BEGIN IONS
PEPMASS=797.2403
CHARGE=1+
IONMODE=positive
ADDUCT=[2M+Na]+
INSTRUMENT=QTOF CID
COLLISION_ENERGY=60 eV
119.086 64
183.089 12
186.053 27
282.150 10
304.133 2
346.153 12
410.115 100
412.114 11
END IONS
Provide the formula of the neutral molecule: C19H21N3O4S
Which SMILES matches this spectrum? COc1ccc(-c2nnc(S(=O)(=O)Cc3cc(C)cc(C)c3)[nH]2)c(OC)c1
